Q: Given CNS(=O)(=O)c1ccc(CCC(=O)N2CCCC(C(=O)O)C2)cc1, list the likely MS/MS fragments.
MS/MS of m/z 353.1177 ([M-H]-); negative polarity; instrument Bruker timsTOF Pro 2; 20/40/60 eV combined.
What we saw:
{"msms": [
  {"mz": 353.118, "y": 100, "annotation": "C16H21N2O5S-"},
  {"mz": 128.072, "y": 48, "annotation": "C6H10NO2-"},
  {"mz": 309.128, "y": 24, "annotation": "C15H21N2O3S-"},
  {"mz": 224.039, "y": 20, "annotation": "C10H10NO3S-"},
  {"mz": 241.065, "y": 7, "annotation": "C10H13N2O3S-"},
  {"mz": 93.996, "y": 4, "annotation": "CH4NO2S-"},
  {"mz": 196.044, "y": 4, "annotation": "C9H10NO2S-"}
]}
Ion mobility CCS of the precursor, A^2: 173.5
